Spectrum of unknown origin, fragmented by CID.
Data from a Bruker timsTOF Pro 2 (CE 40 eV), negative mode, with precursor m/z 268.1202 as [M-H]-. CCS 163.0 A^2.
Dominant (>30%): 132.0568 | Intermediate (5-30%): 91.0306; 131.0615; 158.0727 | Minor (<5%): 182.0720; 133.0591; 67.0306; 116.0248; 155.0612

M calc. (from [M-H]-): 268.1202 + 1.0073 = 269.1275 Da
Exam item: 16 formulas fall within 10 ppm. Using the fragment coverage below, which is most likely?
C14H15N5O -0.7 ppm, 98%
C11H16FN5O2 -4.9 ppm, 97%
C12H20N3O2P -6.8 ppm, 95%
C13H20ClN3O -7.5 ppm, 87%
Parsimony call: C14H15N5O (-0.7 ppm, RDBE 10) beats C11H16FN5O2, which covers the fragments equally but needs more heteroatom kinds.
Taking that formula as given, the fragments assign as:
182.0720 C11H8N3-, loss of C3H6N2O
158.0727 C9H8N3-, loss of C5H6N2O
132.0568 C7H6N3-, loss of C7H8N2O
131.0615 C8H7N2-, loss of C6H7N3O
91.0306 C5H3N2-, loss of C9H11N3O
Substructures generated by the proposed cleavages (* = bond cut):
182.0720 *C1CC(Nc2ccc(C#N)c(C)n2)C1*
158.0727 *CC(*)Nc1ccc(C#N)c(C)n1
132.0568 *Nc1ccc(C#N)c(C)n1
Verdict: Cc1nc(NC2CC(O)C2n2cccn2)ccc1C#N (formula C14H15N5O).
